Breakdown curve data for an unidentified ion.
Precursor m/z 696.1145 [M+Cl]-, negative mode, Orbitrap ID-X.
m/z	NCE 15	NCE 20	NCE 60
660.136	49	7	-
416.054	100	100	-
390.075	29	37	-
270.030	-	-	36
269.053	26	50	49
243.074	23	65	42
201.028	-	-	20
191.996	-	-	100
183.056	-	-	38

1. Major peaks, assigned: 660.136 C32H22ClF3N7O4-; 201.028 C8H4F3N2O-; 191.996 C8H3ClN3O-; 183.056 C11H7N2O-
2. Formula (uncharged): C32H23ClF3N7O4
3. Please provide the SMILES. O=C(Nc1cccc(-c2nc(-c3ccc(NC(=O)c4cccnc4)cc3Cl)no2)c1)Nc1ccc(NC(=O)C2CC2)c(C(F)(F)F)c1
4. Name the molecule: EGFR-IN-8
